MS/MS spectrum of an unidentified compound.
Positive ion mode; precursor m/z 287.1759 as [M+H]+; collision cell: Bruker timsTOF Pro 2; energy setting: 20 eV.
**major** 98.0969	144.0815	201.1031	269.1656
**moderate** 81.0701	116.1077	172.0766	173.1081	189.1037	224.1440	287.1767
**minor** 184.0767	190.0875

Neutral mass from [M+H]+: 287.1759 - 1.0073 = 286.1686 Da.
10 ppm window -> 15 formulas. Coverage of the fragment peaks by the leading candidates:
C9H24ClFN6O +0.7 ppm, 46%
C8H24FN6O2P +1.3 ppm, 98%
C17H22N2O2 +1.7 ppm, 100%
C7H20F2N8O2 +3.1 ppm, 95%
C12H22F4N2O +6.3 ppm, 45%
Fragment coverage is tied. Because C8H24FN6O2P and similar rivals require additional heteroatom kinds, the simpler C17H22N2O2 is chosen (+1.7 ppm; RDBE 8).
Top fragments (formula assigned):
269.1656 C17H21N2O+, loss of water (H2O)
201.1031 C12H13N2O+, loss of C5H10O
144.0815 C10H10N+, loss of C7H13NO2
116.1077 C6H14NO+, loss of C11H9NO
98.0969 C6H12N+, loss of C11H11NO2
Conclusion: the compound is c12[nH]cc(CC(=O)NCC3CCCC3O)c1cccc2C, formula C17H22N2O2.
